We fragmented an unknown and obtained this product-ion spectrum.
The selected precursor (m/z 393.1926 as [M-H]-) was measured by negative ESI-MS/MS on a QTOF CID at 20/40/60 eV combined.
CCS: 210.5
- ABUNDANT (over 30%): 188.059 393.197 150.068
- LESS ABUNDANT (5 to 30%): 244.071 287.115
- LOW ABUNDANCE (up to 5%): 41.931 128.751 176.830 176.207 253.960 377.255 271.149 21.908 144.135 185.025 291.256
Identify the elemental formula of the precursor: C22H25N4O3-. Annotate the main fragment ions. 287.115 C14H15N4O3-; 244.071 C12H10N3O3-; 188.059 C10H8N2O2-. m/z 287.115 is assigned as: C14H15N4O3-. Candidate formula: C22H26N4O3. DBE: 12. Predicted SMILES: CCn1c(=O)[nH]c2cc(C(=O)NCC(Cc3ccccc3)N(C)C)ccc2c1=O.
